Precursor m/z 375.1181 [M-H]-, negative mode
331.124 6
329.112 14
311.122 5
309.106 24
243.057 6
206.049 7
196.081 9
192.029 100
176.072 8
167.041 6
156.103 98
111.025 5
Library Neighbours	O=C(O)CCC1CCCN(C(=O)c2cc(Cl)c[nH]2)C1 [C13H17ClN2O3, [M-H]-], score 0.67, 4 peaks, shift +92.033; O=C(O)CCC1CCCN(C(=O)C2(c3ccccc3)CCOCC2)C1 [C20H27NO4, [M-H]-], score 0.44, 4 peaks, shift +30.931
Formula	C19H21FN2O3S
Fragments	309.106 C18H17N2OS-; 192.029 C10H7FNS-; 156.103 C8H14NO2-
Groups	carboxylic acid; amide; benzene ring; piperidine; thiazole; aryl fluoride
Smiles	c1(Cc2ncc(C(=O)N3CCCCC3CCC(=O)O)s2)ccc(F)cc1
Instrument	Bruker timsTOF Pro 2
Collision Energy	40 eV
Ccs	197.6
